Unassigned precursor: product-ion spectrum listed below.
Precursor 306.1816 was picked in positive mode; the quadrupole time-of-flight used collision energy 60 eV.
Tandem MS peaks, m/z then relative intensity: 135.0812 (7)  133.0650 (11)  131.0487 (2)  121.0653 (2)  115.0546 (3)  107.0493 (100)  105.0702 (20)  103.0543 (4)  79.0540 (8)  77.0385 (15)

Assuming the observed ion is [M+H]+, M is 306.1816 - 1.0073 = 305.1743 Da.
formula_candidates=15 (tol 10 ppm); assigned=C16H23N3O3; error=+1.3 ppm; rdbe=7
Working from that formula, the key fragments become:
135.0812 C9H11O+, loss of C7H13N3O2
133.0650 C9H9O+, loss of C7H15N3O2
107.0493 C7H7O+, loss of C9H17N3O2; hydroxybenzyl
105.0702 C8H9+, loss of C8H15N3O3
103.0543 C8H7+, loss of C8H17N3O3
79.0540 C6H7+, loss of C10H17N3O3
77.0385 C6H5+, loss of C10H19N3O3; phenyl
Bond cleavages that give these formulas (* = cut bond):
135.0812 *Cc1ccc(OCC)cc1
133.0650 *Cc1ccc(OCC)cc1
79.0540 *c1ccc(*)cc1
77.0385 *c1ccc(*)cc1
Identity: 3-[(cyclopropylcarbamoyl)amino]-2-[(4-ethoxyphenyl)methyl]propanamide, C16H23N3O3, structure CCOc1ccc(CC(CNC(=O)NC2CC2)C(N)=O)cc1.
